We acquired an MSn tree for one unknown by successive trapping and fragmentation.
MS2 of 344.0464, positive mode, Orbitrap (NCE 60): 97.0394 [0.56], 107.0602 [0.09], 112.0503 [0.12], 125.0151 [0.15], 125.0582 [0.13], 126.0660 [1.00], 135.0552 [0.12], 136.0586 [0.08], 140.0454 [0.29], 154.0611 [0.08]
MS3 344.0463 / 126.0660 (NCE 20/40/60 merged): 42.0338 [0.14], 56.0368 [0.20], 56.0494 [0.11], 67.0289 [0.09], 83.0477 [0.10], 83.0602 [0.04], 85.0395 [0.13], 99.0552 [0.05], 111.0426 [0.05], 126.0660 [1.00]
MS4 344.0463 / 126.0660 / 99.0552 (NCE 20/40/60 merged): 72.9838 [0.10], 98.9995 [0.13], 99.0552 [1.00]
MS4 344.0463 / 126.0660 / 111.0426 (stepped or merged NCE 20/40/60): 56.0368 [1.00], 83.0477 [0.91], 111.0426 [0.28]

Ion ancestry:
C13H15ClN3O4S+, minus C8H7ClO3S gives C5H8N3O+, minus CHN gives C4H7N2O+
C13H15ClN3O4S+, minus C8H7ClO3S gives C5H8N3O+, minus CH3 gives C4H5N3O+
adduct	[M+H]+
formula	C13H14ClN3O4S
name	1-(3-chlorophenyl)-N-(2,4-dimethoxypyrimidin-5-yl)methanesulfonamide
smiles	COc1ncc(NS(=O)(=O)Cc2cccc(Cl)c2)c(OC)n1
